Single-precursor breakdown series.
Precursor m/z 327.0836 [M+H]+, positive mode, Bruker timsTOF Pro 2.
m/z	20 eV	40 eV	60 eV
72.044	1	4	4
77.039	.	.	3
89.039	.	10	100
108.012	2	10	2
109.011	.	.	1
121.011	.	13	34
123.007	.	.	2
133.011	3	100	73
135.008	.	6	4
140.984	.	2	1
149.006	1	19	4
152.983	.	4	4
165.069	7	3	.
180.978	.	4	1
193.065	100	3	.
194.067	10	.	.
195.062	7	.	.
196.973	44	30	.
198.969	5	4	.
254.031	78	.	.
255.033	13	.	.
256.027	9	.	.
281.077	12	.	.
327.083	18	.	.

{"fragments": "281.077 C13H17N2OS2+, 254.031 C11H12NO2S2+, 196.973 C8H5O2S2+, 133.011 C8H5S+", "formula": "C14H18N2O3S2", "smiles": "CCC(NS(=O)(=O)c1cc2ccccc2s1)C(=O)N(C)C"}
